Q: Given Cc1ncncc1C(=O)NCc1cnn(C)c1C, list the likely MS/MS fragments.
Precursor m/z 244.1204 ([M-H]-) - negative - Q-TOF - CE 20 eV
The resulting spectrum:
intense (> 30 %)	93.0462 [C5H5N2-]; 136.0512 [C6H6N3O-]; 244.1206 [C12H14N5O-]
faint (≤ 5 %)	122.0719 [C6H8N3-]
Collision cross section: 158.9
